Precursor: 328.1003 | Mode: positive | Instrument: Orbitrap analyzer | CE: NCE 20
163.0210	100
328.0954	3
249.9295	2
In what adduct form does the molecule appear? [M+H]+. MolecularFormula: C18H17NO3S. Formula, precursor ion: C18H18NO3S+. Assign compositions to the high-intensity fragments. 163.0210 C9H7OS+. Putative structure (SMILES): c1cccc(OCC(=O)NCc2ccc(-c3cccs3)o2)c1C.
